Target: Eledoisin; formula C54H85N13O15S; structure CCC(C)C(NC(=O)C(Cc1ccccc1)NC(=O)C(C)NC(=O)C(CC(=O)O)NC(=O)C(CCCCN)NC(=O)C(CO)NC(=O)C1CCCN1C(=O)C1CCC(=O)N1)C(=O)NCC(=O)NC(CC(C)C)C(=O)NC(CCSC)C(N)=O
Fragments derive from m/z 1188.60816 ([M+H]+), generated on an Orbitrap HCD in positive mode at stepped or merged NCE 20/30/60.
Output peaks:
m/z | интенсивность % | отнесение
84.08052 | 100 | 
129.10216 | 63 | C6H13N2O+
70.06489 | 51 | C4H8N+
120.08019 | 28 | C8H10N+
